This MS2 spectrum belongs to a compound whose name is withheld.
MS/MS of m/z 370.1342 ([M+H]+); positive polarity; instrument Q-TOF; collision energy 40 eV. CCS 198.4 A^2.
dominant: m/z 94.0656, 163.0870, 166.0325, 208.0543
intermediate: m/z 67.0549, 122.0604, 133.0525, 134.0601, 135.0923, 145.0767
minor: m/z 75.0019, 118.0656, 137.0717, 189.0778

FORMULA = C18H19N5O2S
SMILES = COc1ccc(-c2nsc(NC(=O)c3cnc(C)nc3C(C)C)n2)cc1
NAME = N-[3-(4-methoxyphenyl)-1,2,4-thiadiazol-5-yl]-2-methyl-4-(propan-2-yl)pyrimidine-5-carboxamide
